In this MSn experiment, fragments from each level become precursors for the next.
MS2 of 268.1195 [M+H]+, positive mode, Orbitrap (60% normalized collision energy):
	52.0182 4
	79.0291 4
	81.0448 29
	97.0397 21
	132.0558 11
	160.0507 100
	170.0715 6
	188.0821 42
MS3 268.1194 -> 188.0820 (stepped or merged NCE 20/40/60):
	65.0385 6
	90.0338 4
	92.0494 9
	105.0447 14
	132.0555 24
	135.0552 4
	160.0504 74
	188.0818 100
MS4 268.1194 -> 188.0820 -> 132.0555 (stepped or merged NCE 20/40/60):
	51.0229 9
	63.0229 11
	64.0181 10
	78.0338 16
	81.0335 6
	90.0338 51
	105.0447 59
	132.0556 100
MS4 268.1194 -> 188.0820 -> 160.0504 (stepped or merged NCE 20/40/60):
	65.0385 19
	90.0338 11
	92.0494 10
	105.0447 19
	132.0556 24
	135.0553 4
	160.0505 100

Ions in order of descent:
C14H14N5O+ -(C4H4N2)-> C10H10N3O+ -(C3H4O)-> C7H6N3+
C14H14N5O+ -(C4H4N2)-> C10H10N3O+ -(C2H4)-> C8H6N3O+
1. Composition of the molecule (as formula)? C14H13N5O
2. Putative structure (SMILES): CCn1c(NC(=O)c2cnccn2)nc2ccccc21
